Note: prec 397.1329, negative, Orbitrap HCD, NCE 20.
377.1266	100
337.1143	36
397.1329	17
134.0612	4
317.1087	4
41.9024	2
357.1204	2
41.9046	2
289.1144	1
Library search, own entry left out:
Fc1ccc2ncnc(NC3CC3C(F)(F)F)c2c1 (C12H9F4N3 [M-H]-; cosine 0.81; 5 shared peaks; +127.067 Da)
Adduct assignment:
[M-H]-
Candidate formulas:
C15H22F4N4O2S (+0.5 ppm), C23H18F4N2 (-1.1 ppm), C10H20F2N10O3S (-1.7 ppm), C17H24Cl2N6O (+3.3 ppm), C20H19F5N2O (-4.0 ppm); 72 CHNOPSFCl formulas within 5 ppm
What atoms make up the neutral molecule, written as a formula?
C20H19F5N2O
Report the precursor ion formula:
C20H18F5N2O-
List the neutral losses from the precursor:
FH (hydrogen fluoride) to 377.1266
How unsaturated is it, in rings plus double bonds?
10
Tentative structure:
C(NCCc1c[nH]c2cc(F)ccc12)c1cccc(OCC(F)(F)C(F)F)c1
Identified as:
Idalopirdine
